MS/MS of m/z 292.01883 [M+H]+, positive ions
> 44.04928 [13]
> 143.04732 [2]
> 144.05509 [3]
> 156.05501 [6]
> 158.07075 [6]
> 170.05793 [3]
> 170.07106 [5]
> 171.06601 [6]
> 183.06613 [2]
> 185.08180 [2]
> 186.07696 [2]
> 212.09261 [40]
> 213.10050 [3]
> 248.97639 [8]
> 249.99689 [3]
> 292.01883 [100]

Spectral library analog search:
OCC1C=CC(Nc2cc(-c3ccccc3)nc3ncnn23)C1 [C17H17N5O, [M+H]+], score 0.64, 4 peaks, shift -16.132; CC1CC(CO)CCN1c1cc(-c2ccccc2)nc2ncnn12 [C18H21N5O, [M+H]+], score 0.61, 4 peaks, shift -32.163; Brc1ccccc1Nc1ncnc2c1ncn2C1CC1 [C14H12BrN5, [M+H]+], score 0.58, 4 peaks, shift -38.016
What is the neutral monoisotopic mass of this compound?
291.0120
Suggest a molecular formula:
C11H10BrN5
Losses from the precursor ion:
BrH (hydrogen bromide) to 212.09261
Which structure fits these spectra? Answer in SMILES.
Brc1c(NC2=NCCN2)ccc2nccnc12
Q: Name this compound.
brimonidine
Which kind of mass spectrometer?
Orbitrap ID-X
Collision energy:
stepped or merged NCE 20/45/60
